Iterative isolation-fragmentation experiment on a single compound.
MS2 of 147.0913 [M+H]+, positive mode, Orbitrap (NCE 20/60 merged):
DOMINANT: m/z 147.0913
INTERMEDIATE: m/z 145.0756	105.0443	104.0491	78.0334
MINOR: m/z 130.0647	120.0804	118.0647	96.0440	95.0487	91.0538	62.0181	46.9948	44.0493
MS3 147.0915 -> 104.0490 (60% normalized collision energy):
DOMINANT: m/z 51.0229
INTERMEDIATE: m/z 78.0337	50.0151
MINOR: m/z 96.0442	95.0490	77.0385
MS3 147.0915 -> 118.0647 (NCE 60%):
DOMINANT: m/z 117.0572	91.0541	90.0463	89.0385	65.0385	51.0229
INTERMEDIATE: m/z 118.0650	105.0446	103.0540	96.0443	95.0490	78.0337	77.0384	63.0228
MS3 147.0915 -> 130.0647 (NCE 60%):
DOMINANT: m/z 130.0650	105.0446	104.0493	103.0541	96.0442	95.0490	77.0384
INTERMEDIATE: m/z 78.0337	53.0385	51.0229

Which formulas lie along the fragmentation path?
C9H11N2+ -(C2H5N)-> C7H6N+
C9H11N2+ -(CH3N)-> C8H8N+
C9H11N2+ -(H3N)-> C9H8N+
MolecularFormula: C9H10N2
Chemotaxonomic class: Organoheterocyclic compounds / Pyridines and derivatives
SMILES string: c1ccncc1C1=NCCC1
Identify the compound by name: Myosmine
Detected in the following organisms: Nicotiana tabacum
